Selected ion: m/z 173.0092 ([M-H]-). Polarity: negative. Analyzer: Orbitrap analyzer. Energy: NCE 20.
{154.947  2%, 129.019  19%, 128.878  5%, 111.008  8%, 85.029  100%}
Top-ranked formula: C6H6O6. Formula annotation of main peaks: 129.019 C5H5O4-; 111.008 C5H3O3-; 85.029 C4H5O2-. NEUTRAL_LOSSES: CO2 (carbon dioxide) to 129.019. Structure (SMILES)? O=C(O)C=C(CC(=O)O)C(=O)O. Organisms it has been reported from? Oryza sativa, Homo sapiens and others.
